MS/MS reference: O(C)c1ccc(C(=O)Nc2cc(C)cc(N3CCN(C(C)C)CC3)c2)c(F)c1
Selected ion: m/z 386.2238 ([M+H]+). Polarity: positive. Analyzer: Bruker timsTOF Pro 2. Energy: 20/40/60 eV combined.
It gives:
MAJOR (over 30%): 386.225,153.035,301.136 | MODERATE (5 to 30%): 344.177,150.092 | MINOR (up to 5%): 175.087,86.097,132.081
CCS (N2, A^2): 197.4
